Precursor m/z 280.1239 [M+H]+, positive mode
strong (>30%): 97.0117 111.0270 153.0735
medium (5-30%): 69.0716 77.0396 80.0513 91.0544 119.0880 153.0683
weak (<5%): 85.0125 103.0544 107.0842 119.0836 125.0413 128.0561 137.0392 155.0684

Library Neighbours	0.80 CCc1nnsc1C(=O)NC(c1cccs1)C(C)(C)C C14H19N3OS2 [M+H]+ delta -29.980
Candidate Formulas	C10H22N3O2PS (-1.5 ppm), C13H23Cl2NO (+3.4 ppm), C12H17N5OS (+4.5 ppm), C6H17ClF3N7 (-7.1 ppm), C16H19ClFN (-8.5 ppm); 22 CHNOPSFCl formulas within 10 ppm
Formula	C12H17N5OS
Fragments	153.0735 C9H13S+; 97.0117 C5H5S+
Smiles	CC(C)(C)C(NC(=O)Cn1cnnn1)c1cccs1
Instrument	Bruker timsTOF Pro 2
Collision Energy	40 eV
